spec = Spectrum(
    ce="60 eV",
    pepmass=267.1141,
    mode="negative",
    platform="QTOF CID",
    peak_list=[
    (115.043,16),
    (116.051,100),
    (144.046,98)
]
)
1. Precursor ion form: [M-H]-
2. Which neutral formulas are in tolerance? C8H18ClFN6O (-0.3 ppm), C16H16N2O2 (+0.7 ppm), C8H20N4O4S (+3.2 ppm), C13H17FN2O3 (-3.5 ppm); 21 CHNOPSFCl formulas within 10 ppm
3. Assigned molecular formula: C16H16N2O2
4. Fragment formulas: 144.046 C9H6NO-; 116.051 C8H6N-; 115.043 C8H5N-
5. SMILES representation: O=C(NCC1C2CCC21)c1cc2ccccc2[nH]c1=O
